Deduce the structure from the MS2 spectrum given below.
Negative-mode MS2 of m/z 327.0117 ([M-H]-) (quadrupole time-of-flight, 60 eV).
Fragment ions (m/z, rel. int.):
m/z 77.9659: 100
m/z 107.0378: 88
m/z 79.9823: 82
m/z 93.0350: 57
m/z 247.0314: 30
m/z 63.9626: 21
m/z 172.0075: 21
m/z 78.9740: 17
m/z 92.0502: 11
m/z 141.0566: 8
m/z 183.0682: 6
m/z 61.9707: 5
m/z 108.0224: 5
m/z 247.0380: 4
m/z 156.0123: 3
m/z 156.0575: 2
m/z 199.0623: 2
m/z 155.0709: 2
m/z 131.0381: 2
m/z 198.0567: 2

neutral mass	328.0188
formula	C12H12N2O5S2
smiles	NS(=O)(=O)c1ccc(Oc2ccc(S(N)(=O)=O)cc2)cc1
name	4-(4-sulfamoylphenoxy)benzene-1-sulfonamide
